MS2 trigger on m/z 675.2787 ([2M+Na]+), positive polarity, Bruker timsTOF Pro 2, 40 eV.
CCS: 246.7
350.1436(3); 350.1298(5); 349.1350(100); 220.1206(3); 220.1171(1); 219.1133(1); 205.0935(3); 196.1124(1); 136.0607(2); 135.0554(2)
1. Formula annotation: C16H20F2N2O3
2. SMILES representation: CC(C)C(Oc1ccc(F)cc1F)C(=O)N1CCC(C(N)=O)C1
